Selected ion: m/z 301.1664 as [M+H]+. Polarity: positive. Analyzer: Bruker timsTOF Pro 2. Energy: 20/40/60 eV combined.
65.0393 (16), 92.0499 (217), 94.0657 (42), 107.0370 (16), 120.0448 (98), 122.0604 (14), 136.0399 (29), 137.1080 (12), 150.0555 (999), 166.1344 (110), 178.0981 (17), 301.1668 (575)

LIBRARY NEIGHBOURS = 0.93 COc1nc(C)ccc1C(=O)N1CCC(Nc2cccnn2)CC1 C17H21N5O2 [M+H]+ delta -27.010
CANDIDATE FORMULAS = C10H26Cl2N6 (-1.6 ppm), C16H20N4O2 (+1.7 ppm), C8H25ClN8S (-6.7 ppm); 26 CHNOPSFCl formulas within 10 ppm
FORMULA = C16H20N4O2
SMILES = n1c(C)ccc(C(=O)N2CCCC(c3ncc[nH]3)C2)c1OC
